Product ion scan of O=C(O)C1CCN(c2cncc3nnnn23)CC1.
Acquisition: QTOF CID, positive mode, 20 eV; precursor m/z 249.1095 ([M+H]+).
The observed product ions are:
strong (>30%): 221.103 194.092 148.087 110.035 175.098
medium (5-30%): 147.067 121.051 193.072 128.071 109.051 112.076 82.066
CCS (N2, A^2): 157.3
